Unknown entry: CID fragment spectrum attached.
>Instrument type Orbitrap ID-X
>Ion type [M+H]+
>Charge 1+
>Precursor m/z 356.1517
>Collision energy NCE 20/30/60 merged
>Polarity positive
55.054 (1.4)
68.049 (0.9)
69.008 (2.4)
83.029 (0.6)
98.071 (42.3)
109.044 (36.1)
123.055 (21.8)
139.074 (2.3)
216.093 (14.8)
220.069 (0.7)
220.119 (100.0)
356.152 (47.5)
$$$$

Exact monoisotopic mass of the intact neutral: 355.1445
Elemental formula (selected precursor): C18H19FN5O2+
Assigned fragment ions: 220.119 C10H14N5O+; 109.044 C7H6F+; 98.071 C4H8N3+
Which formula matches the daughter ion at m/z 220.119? C10H14N5O+
Going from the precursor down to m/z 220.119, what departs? C8H5FO
Is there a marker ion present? 109.044 = fluorobenzyl
Candidate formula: C18H18FN5O2
What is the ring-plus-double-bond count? 12
Groups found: amide; benzene ring; pyrazole; pyrimidine; aryl fluoride
Best-matching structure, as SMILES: Cc1cc(NC(=O)Cc2ccc(F)cc2)n(-c2nc(=O)c(C)c(C)[nH]2)n1
